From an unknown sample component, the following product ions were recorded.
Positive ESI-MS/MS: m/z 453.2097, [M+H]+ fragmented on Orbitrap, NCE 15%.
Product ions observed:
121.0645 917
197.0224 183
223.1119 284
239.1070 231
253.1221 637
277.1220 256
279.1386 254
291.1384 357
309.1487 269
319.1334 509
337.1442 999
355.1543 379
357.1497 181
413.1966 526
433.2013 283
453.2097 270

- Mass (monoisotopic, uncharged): 452.2010
- Which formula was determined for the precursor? C24H31F2O6+
- Main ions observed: 413.1966 C24H29O6+, 355.1543 C21H23O5+, 337.1442 C18H22FO5+, 253.1221 C17H17O2+, 121.0645 C8H9O+
- Annotate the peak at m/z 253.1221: C17H17O2+
- Precursor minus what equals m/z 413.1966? F2H2
- Predicted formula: C24H30F2O6
- What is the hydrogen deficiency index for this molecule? 9
- What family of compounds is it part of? Steroids and steroid derivatives / Hydroxysteroids
- Identify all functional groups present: ketone, alcohol, steroid-type tetracycle
- Structure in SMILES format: CC1(C)OC2CC3C4CC(F)C5=CC(=O)C=CC5(C)C4(F)C(O)CC3(C)C2(C(=O)CO)O1
- Proposed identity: Fluocinolone acetonide
